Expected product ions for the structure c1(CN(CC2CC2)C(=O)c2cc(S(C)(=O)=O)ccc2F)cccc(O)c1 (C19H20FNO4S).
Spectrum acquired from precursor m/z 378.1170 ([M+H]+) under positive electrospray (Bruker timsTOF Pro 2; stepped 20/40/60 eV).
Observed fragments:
107.0500 100
378.1178 38 C19H21FNO4S+
201.0024 16 C8H6FO3S+
77.0397 13
161.0968 5
79.0552 5
122.0170 3 C7H3FO+
324.0712 3 C15H15FNO4S+
Ion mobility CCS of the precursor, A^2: 204.5
